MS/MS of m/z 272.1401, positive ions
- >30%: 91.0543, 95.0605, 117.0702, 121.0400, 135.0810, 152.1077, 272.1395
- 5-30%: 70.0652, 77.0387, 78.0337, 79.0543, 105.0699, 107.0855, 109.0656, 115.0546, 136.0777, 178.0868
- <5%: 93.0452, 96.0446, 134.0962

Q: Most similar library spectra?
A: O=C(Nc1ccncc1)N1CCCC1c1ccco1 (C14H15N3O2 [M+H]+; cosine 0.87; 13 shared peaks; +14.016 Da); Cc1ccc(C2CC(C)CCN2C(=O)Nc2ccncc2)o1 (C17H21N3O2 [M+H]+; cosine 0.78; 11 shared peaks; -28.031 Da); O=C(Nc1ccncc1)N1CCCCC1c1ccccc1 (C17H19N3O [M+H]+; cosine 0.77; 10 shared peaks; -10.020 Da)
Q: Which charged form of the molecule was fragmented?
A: [M+H]+
Q: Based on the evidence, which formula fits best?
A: C15H17N3O2
Q: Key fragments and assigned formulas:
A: 178.0868 C10H12NO2+, 152.1077 C9H14NO+, 135.0810 C9H11O+, 121.0400 C6H5N2O+, 117.0702 C9H9+, 115.0546 C9H7+, 95.0605 C5H7N2+, 91.0543 C7H7+
Q: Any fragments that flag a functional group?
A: 70.0652 = pyrrolinium (proline/pyrrolidine immonium)
Q: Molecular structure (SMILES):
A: c1cc(C2CCCN2C(=O)Nc2ccncc2)oc1C
Q: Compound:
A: 2-(5-methylfuran-2-yl)-N-(pyridin-4-yl)pyrrolidine-1-carboxamide
Q: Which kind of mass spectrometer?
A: Bruker timsTOF Pro 2
Q: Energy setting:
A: 20/40/60 eV combined
Q: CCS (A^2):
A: 164.0
